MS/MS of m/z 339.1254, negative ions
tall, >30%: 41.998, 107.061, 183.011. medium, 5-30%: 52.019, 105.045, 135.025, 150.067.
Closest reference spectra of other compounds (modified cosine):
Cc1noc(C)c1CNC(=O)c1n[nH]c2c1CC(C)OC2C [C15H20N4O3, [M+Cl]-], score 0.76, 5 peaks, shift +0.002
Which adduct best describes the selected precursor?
[M-H]-
Candidate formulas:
C15H21ClF4N2 (-0.8 ppm), C18H17FN4O2 (-2.6 ppm), C9H19F2N8O2P (-2.9 ppm), C11H17FN10S (-4.6 ppm); 31 CHNOPSFCl formulas within 5 ppm
Which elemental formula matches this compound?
C18H17FN4O2
Fragment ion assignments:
150.067 C7H8N3O-; 107.061 C6H7N2-; 105.045 C6H5N2-; 52.019 C3H2N-; 41.998 CNO-
Motif-indicating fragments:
41.998 = cyanate
Which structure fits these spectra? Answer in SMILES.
O=C(NCCc1coc(-c2ccc(F)cc2)n1)c1n[nH]c2c1CCC2
Which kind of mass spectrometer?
Orbitrap ID-X
Energy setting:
60% (normalized)
